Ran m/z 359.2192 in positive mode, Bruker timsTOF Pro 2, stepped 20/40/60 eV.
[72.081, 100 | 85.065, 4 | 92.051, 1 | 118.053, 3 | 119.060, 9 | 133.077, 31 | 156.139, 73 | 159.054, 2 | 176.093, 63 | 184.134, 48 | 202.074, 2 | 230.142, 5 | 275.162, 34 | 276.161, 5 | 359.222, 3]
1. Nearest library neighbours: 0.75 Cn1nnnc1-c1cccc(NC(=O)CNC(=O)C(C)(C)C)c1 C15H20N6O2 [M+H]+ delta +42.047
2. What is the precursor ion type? [M+H]+
3. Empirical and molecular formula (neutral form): C18H26N6O2
4. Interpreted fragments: 275.162 C13H19N6O+; 230.142 C12H16N5+; 184.134 C10H18NO2+; 176.093 C8H10N5+; 156.139 C9H18NO+; 85.065 C5H9O+; 72.081 C4H10N+
5. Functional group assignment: amide, benzene ring
6. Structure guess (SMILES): CC(C)CC(=O)NC(C(=O)Nc1cccc(-c2nnnn2C)c1)C(C)C
